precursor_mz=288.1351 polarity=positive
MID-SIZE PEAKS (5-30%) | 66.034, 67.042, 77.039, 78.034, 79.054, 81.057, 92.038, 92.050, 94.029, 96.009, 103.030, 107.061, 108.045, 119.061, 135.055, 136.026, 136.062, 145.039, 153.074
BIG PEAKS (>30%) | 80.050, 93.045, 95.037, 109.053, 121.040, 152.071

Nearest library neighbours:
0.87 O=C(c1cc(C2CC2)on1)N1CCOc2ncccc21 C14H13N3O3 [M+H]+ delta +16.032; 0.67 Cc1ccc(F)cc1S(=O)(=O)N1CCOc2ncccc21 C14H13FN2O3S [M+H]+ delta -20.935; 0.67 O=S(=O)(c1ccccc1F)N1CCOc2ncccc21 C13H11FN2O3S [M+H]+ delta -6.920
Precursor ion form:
[M+H]+
Exact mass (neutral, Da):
287.1270
Determine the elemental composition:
C15H17N3O3
Which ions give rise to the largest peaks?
152.071 C8H10NO2+, 121.040 C6H5N2O+, 109.053 C6H7NO+, 96.009 C4H2NO2+, 95.037 C5H5NO+, 94.029 C5H4NO+, 93.045 C5H5N2+, 80.050 C5H6N+
2D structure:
CC(C)(C)c1cc(C(=O)N2CCOc3ncccc32)no1
Structure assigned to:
5-tert-butyl-3-{1H,2H,3H-pyrido[2,3-b][1,4]oxazine-1-carbonyl}-1,2-oxazole
Instrument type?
Bruker timsTOF Pro 2
Which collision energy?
60 eV
CCS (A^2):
171.8
